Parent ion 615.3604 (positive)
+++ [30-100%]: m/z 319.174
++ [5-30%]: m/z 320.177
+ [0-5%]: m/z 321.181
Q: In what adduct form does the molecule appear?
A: [2M+Na]+
Q: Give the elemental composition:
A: C14H24N4O3
Q: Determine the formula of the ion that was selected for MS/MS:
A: C28H48N8NaO6+
Q: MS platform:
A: Bruker timsTOF Pro 2
Q: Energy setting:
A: 40 eV
Q: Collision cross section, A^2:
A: 262.2
